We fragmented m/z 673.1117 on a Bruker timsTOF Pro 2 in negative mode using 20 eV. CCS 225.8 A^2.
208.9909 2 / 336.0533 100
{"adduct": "[2M-H]-", "neutral_mass": "337.0596", "formula": "C13H14F3NO4S", "rdbe": "6"}
